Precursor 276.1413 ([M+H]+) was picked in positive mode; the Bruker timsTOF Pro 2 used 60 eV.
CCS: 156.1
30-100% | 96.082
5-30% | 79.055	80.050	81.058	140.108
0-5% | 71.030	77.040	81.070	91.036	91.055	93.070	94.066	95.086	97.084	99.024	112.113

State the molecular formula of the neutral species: C13H19F2NO3. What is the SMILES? CC1C(C(=O)N2CCCC(CCC(=O)O)C2)C1(F)F.
